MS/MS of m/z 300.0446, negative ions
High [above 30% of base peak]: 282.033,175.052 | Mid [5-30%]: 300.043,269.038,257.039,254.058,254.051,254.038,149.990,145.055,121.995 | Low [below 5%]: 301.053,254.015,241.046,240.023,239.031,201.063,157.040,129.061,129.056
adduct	[M-H]-
neutral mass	301.0521
candidate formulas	C14H11N3O3S (-0.8 ppm), C10H14ClF2NO5 (-3.3 ppm), C9H11F4N3O2S (+3.5 ppm), C14H9ClFN5 (-3.9 ppm), C7H14ClFN5O3P (+4.0 ppm); 53 CHNOPSFCl formulas within 10 ppm
formula	C14H11N3O3S
precursor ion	C14H10N3O3S-
smiles	Cc1cc(Cc2nc3ccsc3c(=O)[nH]2)ccc1[N+](=O)[O-]
instrument	Bruker timsTOF Pro 2
collision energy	40 eV
ccs	170.9
